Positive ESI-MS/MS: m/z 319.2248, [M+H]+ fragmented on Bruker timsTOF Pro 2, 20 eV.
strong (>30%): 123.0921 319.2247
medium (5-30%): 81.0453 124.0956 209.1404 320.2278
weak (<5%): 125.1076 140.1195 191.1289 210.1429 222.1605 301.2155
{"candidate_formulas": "C16H26N6O (+2.2 ppm), C20H30O3 (-6.2 ppm), C15H30N2O5 (+6.4 ppm); 14 CHNOPSFCl formulas within 10 ppm", "formula": "C16H26N6O", "name": "3-[(4-methyl-4H-1,2,4-triazol-3-yl)methyl]-1-{[1-(propan-2-yl)-1H-imidazol-5-yl]methyl}piperidin-3-ol", "smiles": "CC(C)n1cncc1CN1CCCC(O)(Cc2nncn2C)C1"}
